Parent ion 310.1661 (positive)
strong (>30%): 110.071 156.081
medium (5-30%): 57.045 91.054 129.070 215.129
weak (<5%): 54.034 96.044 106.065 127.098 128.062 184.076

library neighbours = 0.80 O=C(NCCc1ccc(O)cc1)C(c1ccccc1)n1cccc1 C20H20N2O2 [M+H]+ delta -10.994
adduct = [M+H]+
formula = C17H19N5O
groups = amide; benzene ring
smiles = Cn1cnc(CCNC(=O)C(c2ccccc2)n2cccc2)n1
instrument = Orbitrap ID-X
collision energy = NCE 60%
